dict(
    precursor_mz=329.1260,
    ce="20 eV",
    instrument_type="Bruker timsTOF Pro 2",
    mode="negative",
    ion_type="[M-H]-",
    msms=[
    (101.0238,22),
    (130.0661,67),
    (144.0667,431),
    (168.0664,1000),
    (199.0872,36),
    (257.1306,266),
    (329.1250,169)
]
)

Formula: C16H18N4O4
Groups: carboxylic acid; amide; benzene ring; morpholine
Smiles: Cc1cccc(-n2cc(C(=O)N3CCOCC3CC(=O)O)nn2)c1
